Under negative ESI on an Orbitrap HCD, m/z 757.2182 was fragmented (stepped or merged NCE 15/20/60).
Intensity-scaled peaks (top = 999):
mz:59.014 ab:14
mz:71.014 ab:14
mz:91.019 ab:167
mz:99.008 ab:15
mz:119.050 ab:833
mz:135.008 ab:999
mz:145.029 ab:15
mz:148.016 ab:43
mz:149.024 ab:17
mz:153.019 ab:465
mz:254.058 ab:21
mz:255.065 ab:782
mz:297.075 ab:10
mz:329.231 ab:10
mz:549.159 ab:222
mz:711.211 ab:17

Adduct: [M+HCOO]-
Formula: C32H40O18
Groups: ketone; alcohol; glycoside; benzene ring
Smiles: O=C1CC(c2ccc(OC3OC(CO)C(O)C(O)C3OC3OCC(O)(CO)C3O)cc2)Oc2cc(OC3OC(CO)C(O)C(O)C3O)ccc21
Name: Glucoquiritin apioside
